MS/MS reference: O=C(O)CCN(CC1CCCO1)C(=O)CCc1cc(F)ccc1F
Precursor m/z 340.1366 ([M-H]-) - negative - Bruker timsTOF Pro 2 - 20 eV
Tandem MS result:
172.098,999 "C8H14NO3-"
248.109,803 "C14H15FNO2-"
340.137,509 "C17H20F2NO4-"
164.052,146 "C9H7FNO-"
268.115,121 "C14H16F2NO2-"
148.057,44
CCS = 190.0
